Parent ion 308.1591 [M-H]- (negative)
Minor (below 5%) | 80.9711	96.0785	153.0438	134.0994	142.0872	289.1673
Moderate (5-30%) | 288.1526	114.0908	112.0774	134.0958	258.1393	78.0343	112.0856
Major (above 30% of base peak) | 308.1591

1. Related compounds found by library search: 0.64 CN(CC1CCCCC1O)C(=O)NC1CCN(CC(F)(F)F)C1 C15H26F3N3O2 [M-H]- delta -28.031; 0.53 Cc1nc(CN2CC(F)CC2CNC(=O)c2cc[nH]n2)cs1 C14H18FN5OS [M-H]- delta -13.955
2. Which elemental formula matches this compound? C13H22F3N3O2
3. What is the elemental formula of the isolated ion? C13H21F3N3O2-
4. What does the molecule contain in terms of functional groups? alcohol; tertiary amine; urea; pyrrolidine; trifluoromethyl
5. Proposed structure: CC1CCN(C(=O)NC2CCN(CC(F)(F)F)C2)C1CO
6. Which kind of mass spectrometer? Bruker timsTOF Pro 2
7. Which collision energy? stepped 20/40/60 eV
8. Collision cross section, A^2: 169.7
